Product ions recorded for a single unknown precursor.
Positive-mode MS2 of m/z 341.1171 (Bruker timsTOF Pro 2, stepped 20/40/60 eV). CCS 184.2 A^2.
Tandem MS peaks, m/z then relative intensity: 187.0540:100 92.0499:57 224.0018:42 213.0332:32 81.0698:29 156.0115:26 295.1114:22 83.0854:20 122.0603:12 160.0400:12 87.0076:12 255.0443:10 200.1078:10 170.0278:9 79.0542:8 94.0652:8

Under [M+H]+, neutral M equals 341.1171 - 1.0073 = 340.1098 Da.
Got 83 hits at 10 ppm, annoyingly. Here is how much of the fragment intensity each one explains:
C14H18FN4O3P -0.7 ppm, 86%
C13H14F2N6O3 +0.8 ppm, 90%
C15H20N2O5S +1.6 ppm, 93%
C17H17N4O2P +2.7 ppm, 91%
C10H21ClN6O3S +4.1 ppm, 87%
In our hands C15H20N2O5S and C17H17N4O2P covered the product ions equally; we went with C15H20N2O5S (+1.6 ppm, RDBE 7).
Top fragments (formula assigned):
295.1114 C14H19N2O3S+, loss of formic acid (or H2O + CO) (CH2O2)
224.0018 C9H6NO4S+, loss of C6H15NO
213.0332 C8H9N2O3S+, loss of C7H12O2
160.0400 C9H6NO2+, loss of C6H15NO3S
156.0115 C6H6NO2S+, loss of C9H15NO3
122.0603 C7H8NO+, loss of C8H13NO4S
92.0499 C6H6N+, loss of C9H15NO5S
83.0854 C6H11+, loss of C9H10N2O5S
81.0698 C6H9+, loss of C9H12N2O5S
Answer: C15H20N2O5S, CNS(=O)(=O)c1cccc(NC(=O)C(C(=O)O)C2CCCC2)c1
